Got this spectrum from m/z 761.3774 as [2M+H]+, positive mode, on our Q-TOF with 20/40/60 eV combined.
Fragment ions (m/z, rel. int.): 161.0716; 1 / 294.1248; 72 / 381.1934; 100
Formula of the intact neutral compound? C21H24N4O3
Translate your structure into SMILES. Cc1ccc(NC(=O)c2ccc(NC3CC3)nc2)cc1C(=O)N1CCOCC1
